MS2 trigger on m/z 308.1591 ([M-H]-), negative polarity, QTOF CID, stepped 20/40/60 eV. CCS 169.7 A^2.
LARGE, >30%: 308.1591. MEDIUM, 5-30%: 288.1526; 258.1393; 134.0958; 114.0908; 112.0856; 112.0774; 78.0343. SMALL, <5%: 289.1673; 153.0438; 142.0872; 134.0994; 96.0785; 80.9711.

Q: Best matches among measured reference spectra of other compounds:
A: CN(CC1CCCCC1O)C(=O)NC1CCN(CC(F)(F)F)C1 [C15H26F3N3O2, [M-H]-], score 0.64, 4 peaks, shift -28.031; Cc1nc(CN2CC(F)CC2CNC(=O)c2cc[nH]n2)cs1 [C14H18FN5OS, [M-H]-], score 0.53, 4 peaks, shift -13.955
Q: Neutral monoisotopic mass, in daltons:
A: 309.1664
Q: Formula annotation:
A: C13H22F3N3O2
Q: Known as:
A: 2-(hydroxymethyl)-3-methyl-N-[1-(2,2,2-trifluoroethyl)pyrrolidin-3-yl]pyrrolidine-1-carboxamide
Q: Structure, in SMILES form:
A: CC1CCN(C(=O)NC2CCN(CC(F)(F)F)C2)C1CO
